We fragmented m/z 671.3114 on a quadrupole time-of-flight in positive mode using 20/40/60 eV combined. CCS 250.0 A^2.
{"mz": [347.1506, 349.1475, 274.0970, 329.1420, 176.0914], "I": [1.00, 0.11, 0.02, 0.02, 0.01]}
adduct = [2M+Na]+
neutral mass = 324.1605
formula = C17H25ClN2O2
groups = amide; alcohol; tertiary amine; benzene ring; piperidine; aryl chloride
smiles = CCc1cccc(Cl)c1CN1CCCC(O)(CC(=O)NC)C1
